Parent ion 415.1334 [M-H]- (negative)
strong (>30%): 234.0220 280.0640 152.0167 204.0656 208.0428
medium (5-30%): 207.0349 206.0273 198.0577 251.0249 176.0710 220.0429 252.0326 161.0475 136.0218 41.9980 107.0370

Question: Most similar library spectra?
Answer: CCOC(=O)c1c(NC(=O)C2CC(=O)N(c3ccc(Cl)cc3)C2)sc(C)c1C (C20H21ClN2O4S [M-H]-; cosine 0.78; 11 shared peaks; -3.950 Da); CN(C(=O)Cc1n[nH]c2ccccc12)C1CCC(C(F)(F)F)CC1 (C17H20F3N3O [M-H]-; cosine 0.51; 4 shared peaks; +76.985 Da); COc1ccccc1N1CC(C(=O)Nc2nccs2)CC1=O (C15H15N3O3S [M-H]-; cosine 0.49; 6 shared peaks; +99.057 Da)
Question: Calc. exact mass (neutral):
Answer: 416.1406
Question: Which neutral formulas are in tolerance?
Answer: C17H20F4N6S (+0.1 ppm), C21H24N2O5S (+0.2 ppm), C12H24ClF2N8O2P (-2.3 ppm), C14H27ClF5N2O2P (-2.9 ppm), C14H21FN8O4S (+3.9 ppm); 95 CHNOPSFCl formulas within 5 ppm
Question: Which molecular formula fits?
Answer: C21H24N2O5S
Question: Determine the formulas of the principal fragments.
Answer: 280.0640 C13H14NO4S-, 234.0220 C11H8NO3S-, 208.0428 C10H10NO2S-, 204.0656 C11H10NO3-, 152.0167 C7H6NOS-
Question: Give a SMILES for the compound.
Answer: CCOC(=O)c1cc(CC)sc1NC(=O)C1CC(=O)N(c2ccc(OC)cc2)C1
Question: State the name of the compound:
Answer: ethyl 5-ethyl-2-({[1-(4-methoxyphenyl)-5-oxopyrrolidin-3-yl]carbonyl}amino)thiophene-3-carboxylate
Question: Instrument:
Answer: Orbitrap ID-X
Question: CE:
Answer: NCE 45%
